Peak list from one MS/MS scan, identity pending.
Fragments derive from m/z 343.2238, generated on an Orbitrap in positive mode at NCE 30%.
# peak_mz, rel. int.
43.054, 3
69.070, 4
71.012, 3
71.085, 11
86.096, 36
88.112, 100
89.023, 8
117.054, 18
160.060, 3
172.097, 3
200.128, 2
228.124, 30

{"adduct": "[M+H]+", "neutral_mass": "342.2155", "diagnostic_ions": "86.096 = leucine/isoleucine immonium", "formula": "C17H30N2O5", "class": "Oxirane carboxylic acids and derivatives", "groups": "ester, amide, epoxide", "smiles": "CCOC(=O)C1OC1C(=O)NC(CC(C)C)C(=O)NCCC(C)C", "name": "Aloxistatin"}
